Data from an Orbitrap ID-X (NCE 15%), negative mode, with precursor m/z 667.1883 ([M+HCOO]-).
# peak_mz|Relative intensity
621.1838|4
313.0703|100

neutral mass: 622.1898
formula: C29H34O15
fragments: 621.1838 C29H33O15-, 313.0703 C17H13O6-
neutral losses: CH2O2 (formic acid from the adduct) to 621.1838
class: Flavonoid glycosides
np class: Shikimates and Phenylpropanoids / Flavonoids / Flavones
smiles: COc1ccc(-c2cc(=O)c3c(O)c(OC)c(OC4OC(COC5OC(C)C(O)C(O)C5O)C(O)C(O)C4O)cc3o2)cc1
name: Pectolinarin
main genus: Cirsium
